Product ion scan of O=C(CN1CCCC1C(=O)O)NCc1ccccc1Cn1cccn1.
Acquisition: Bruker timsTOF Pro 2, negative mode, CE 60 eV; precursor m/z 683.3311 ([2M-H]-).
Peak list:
#m/z	Intensity (%)
67.030	4
125.072	8
126.056	13
127.088	20
153.066	9
297.172	12
341.162	100
Ion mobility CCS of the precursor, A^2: 253.4
